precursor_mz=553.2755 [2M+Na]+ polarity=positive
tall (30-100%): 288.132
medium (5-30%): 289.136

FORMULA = C13H19N3O3
FRAGMENTS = 288.132 C13H19N3NaO3+
RDBE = 6
INSTRUMENT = Bruker timsTOF Pro 2
COLLISION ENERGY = stepped 20/40/60 eV
CCS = 229.6
